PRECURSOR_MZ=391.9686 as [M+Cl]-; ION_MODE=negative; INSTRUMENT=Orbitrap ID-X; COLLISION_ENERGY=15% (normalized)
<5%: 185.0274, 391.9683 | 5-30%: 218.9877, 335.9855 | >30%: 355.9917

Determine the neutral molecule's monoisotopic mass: 357.0005
Formulas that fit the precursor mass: C12H7ClF2N5O2P (-0.6 ppm), C13H7Cl2F2N5O (-1.0 ppm), C11H11ClF3N3OS2 (+2.2 ppm), C12H8ClN3O8 (-2.2 ppm), C12H14Cl2FNO4S (-3.5 ppm); 68 CHNOPSFCl formulas within 5 ppm
Anyone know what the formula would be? C12H14Cl2FNO4S
Formula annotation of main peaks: 355.9917 C12H13Cl2FNO4S-, 335.9855 C12H12Cl2NO4S-
SMILES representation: CS(=O)(=O)c1ccc(C(O)C(CF)NC(=O)C(Cl)Cl)cc1
Which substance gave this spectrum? Florfenicol
